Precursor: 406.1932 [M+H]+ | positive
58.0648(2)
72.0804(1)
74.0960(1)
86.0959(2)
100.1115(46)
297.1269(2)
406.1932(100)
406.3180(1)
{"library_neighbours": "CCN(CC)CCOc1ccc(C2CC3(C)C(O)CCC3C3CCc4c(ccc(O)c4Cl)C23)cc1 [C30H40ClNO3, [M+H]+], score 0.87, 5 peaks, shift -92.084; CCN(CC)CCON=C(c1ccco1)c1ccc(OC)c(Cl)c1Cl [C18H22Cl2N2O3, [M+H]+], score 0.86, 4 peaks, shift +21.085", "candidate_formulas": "C26H28ClNO (0.0 ppm), C21H25F2N3O3 (-1.2 ppm), C16H34ClF2N3S2 (+2.1 ppm), C21H28ClF4N (+3.2 ppm), C19H25ClFN7 (+3.8 ppm); 52 CHNOPSFCl formulas within 5 ppm", "formula": "C26H28ClNO", "rdbe": "13", "smiles": "CCN(CC)CCOc1ccc(C(=C(Cl)c2ccccc2)c2ccccc2)cc1", "name": "Enclomiphene", "instrument": "Orbitrap ID-X", "collision_energy": "NCE 20%"}
